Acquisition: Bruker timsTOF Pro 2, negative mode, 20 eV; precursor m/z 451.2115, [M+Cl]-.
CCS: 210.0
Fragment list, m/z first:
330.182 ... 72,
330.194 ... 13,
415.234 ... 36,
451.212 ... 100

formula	C22H32N4O4
smiles	CC(C)NC(=O)N1CCCC(C(=O)Nc2cccc(OCC(=O)N3CCCC3)c2)C1
